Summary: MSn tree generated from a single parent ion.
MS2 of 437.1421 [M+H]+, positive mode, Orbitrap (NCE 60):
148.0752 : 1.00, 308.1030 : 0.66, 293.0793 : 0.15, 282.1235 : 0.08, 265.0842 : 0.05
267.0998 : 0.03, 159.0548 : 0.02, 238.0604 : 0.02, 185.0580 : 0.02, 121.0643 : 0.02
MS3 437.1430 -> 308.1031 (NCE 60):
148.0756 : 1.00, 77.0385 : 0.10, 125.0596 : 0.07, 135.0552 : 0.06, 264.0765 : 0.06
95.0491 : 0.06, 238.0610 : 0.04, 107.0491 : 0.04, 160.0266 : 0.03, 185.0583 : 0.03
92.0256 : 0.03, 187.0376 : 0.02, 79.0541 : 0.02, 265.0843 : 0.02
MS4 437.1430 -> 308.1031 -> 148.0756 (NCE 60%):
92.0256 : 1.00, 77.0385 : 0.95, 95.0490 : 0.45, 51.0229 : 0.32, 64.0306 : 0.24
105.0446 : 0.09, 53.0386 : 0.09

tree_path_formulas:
C23H19F2N4O3+ -(C6H5F2N)-> C17H14N3O3+
{"formula": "C23H18F2N4O3", "smiles": "COc1ccc(-n2c(C)nc3ccc(NC(=O)Nc4cc(F)ccc4F)cc3c2=O)cc1"}
